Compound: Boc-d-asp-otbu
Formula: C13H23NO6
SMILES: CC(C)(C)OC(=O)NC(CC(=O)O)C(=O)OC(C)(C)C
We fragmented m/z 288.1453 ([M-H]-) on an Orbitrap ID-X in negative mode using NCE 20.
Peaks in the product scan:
strong (>30%): 41.9980 [CNO-] 139.9982 [C5H2NO4-] 214.0713 [C9H12NO5-]
medium (5-30%): 170.0814 [C8H12NO3-] 171.0655 [C8H11O4-]
weak (<5%): 96.9925 [C4HO3-] 112.0034 [C4H2NO3-]
